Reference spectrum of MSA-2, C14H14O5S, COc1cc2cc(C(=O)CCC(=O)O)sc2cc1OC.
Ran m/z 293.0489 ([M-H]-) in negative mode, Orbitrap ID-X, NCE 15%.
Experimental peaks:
55.0187 124
193.0323 443
234.0352 23
237.0219 31
249.0579 999
